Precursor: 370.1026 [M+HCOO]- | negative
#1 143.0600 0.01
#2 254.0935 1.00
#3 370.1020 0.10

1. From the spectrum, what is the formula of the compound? C15H14F3N3O2
2. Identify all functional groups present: amide, alcohol, benzene ring, pyrrolidine, pyrazole, trifluoromethyl
3. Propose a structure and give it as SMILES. C(=O)(c1cnn(-c2ccccc2)c1)N1CCC(O)(C(F)(F)F)C1
4. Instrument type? Bruker timsTOF Pro 2
5. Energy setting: 20 eV
6. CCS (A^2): 177.3
